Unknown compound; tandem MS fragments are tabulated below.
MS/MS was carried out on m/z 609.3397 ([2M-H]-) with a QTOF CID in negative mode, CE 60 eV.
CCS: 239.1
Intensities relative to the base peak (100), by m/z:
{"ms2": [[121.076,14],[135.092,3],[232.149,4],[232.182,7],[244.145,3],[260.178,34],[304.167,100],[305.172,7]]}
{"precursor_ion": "C32H45N6O6-", "fragments": "304.167 C16H22N3O3-, 260.178 C15H22N3O-, 121.076 C7H9N2-", "formula": "C16H23N3O3", "smiles": "Cc1nc(C)c(C(=O)N2CCCC(CCC(=O)O)C2)nc1C", "name": "3-[1-(3,5,6-trimethylpyrazine-2-carbonyl)piperidin-3-yl]propanoic acid"}
